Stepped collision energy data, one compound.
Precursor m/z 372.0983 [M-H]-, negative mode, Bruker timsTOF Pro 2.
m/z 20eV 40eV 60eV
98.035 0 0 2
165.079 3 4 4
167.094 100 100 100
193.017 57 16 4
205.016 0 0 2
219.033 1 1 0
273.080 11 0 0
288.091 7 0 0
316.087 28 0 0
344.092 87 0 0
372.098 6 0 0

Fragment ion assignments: 167.094 C7H11N4O-. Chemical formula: C16H16ClN7O2. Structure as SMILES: O=C(c1cn(-c2ccccc2Cl)nn1)N1CCCC(c2nc(=O)[nH][nH]2)C1.
